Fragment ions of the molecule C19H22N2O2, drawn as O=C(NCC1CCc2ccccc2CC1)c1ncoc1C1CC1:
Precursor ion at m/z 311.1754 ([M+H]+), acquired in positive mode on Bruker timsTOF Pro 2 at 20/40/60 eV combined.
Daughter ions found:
311.1758 (795), 159.1178 (604), 153.0669 (81), 136.0404 (650), 131.0868 (170), 129.0708 (36), 117.0709 (999), 115.0551 (173), 108.0453 (264), 105.0709 (55), 91.0550 (126), 80.0504 (108)
CCS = 175.1
